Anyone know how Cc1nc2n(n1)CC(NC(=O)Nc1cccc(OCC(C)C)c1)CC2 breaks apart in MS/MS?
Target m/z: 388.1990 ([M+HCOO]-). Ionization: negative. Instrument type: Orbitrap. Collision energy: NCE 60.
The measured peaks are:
m/z | rel_int
41.998 | 3
44.998 | 17
107.037 | 100
108.045 | 10
151.099 | 2
164.108 | 63
